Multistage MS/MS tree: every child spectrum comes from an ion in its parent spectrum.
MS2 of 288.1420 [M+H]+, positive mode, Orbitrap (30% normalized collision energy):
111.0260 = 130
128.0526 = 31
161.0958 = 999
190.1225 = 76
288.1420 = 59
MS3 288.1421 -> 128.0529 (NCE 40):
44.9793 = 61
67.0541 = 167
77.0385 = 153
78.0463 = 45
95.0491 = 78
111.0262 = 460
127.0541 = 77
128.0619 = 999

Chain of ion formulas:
C17H22NOS+ -(C11H12O)-> C6H10NS+
Molecular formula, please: C17H21NOS. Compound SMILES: c1cc2c(c(OC)c1)CCC(NCCc1cccs1)C2.
